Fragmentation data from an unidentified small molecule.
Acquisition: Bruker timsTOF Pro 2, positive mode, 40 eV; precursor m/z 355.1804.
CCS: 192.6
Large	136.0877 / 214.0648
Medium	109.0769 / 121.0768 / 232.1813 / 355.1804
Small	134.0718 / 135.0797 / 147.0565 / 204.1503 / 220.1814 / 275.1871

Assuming [M+H]+, what neutral mass results? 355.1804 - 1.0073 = 354.1731 Da.
50 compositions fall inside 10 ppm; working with C16H26N4O3S (+1.6 ppm; RDBE 6).
Subformula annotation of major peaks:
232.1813 C14H22N3+, loss of C2H5NO3S
220.1814 C13H22N3+, loss of C3H5NO3S
214.0648 C8H12N3O2S+, loss of C8H15NO
204.1503 C12H18N3+, loss of C4H9NO3S
136.0877 C7H10N3+, loss of C9H17NO3S
135.0797 C9H11O+, loss of C7H16N4O2S
134.0718 C7H8N3+, loss of C9H19NO3S
121.0768 C7H9N2+, loss of C9H18N2O3S
109.0769 C6H9N2+, loss of C10H18N2O3S
Fragment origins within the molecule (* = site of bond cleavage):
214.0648 *C1c2cnn(C)c2CCN1S(C)(=O)=O
136.0877 *C1c2cnn(C)c2CCN1*
134.0718 *C1c2cnn(C)c2CCN1*
109.0769 *CCc1c(*)cnn1C
Conclusion: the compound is Cn1ncc2c1CCN(S(C)(=O)=O)C2C(=O)NCCCC1CCC1, formula C16H26N4O3S.
